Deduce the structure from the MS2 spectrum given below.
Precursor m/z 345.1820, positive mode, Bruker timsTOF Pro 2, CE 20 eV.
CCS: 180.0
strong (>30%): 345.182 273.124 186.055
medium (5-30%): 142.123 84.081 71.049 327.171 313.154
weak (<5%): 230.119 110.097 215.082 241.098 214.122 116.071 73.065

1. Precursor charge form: [M+H]+
2. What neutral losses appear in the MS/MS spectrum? H2O (water) to 327.171, CH4O (methanol) to 313.154
3. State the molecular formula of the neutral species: C19H24N2O4
4. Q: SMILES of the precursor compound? COCC1CN(C(=O)c2nc(C)oc2-c2ccccc2)CC(C)(C)O1
